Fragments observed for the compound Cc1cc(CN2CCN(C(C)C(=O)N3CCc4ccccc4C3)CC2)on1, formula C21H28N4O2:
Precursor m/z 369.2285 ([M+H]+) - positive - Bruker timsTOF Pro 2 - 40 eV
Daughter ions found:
208.145 100
125.108 16
151.087 14
96.046 11
112.100 9
84.082 7
111.093 5
110.061 4
97.077 3
139.124 2
CCS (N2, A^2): 195.7
